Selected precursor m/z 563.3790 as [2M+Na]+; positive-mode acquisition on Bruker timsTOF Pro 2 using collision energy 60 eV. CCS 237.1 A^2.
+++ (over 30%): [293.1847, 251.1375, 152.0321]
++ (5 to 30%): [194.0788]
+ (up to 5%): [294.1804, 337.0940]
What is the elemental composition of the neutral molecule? C14H26N2O3
Compound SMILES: CC(C)OC(=O)CCCNC(=O)N1CCCCCC1
